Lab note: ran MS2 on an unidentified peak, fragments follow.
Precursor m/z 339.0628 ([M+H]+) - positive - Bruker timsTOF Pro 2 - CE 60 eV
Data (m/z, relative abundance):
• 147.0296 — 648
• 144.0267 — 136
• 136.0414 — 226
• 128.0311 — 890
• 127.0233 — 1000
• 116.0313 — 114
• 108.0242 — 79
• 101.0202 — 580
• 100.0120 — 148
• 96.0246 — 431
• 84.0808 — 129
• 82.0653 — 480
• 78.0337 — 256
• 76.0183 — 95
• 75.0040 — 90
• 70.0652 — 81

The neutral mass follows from [M+H]+ as 339.0628 - 1.0073 = 338.0555 Da.
Accurate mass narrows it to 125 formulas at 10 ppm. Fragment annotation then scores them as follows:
C13H9F3N6S -1.9 ppm, 100%
C11H12F2N2O8 -1.9 ppm, 100%
C12H13F3N2O4S +2.1 ppm, 100%
NOTE: C12H13F3N2O4S and C13H9F3N6S tie on coverage -> reporting C12H13F3N2O4S (+2.1 ppm, RDBE 6)
Candidate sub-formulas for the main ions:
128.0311 C6H4F2N+, loss of C6H10FNO4S
108.0242 C6H3FN+, loss of C6H11F2NO4S
84.0808 C5H10N+, loss of C7H4F3NO4S; tetrahydropyridinium (piperidine type)
82.0653 C5H8N+, loss of C7H6F3NO4S
78.0337 C5H4N+, loss of C7H10F3NO4S
76.0183 C5H2N+, loss of C7H12F3NO4S
70.0652 C4H8N+, loss of C8H6F3NO4S
Substructure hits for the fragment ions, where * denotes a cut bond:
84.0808 *C1CCCCN1*
82.0653 *C1CCCCN1*
78.0337 *c1cccnc1*
76.0183 *c1cccnc1*
Hit: 1-{[2-(trifluoromethyl)pyridin-3-yl]sulfonyl}piperidine-2-carboxylic acid, C12H13F3N2O4S, C1CCN(S(=O)(=O)c2cccnc2C(F)(F)F)C(C(=O)O)C1
